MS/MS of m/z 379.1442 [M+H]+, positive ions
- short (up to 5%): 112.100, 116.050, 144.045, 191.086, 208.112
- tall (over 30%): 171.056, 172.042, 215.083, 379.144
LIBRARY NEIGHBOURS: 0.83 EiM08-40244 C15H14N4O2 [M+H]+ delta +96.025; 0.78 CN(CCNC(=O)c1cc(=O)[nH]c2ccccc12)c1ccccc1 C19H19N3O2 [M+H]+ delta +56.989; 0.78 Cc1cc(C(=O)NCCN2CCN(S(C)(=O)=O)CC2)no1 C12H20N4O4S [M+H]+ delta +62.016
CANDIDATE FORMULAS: C14H29ClFO6P (-1.3 ppm), C17H22N4O4S (+2.0 ppm), C14H26ClF3N2O2S (+3.6 ppm); 124 CHNOPSFCl formulas within 10 ppm
FORMULA: C17H22N4O4S
FRAGMENTS: 215.083 C12H11N2O2+; 172.042 C7H10NO2S+; 171.056 C10H7N2O+; 144.045 C9H6NO+; 116.050 C8H6N+
SMILES: CS(=O)(=O)N1CCN(CCNC(=O)c2c[nH]c3ccccc3c2=O)CC1
INSTRUMENT: Bruker timsTOF Pro 2
COLLISION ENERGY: 20/40/60 eV combined
CCS: 191.9
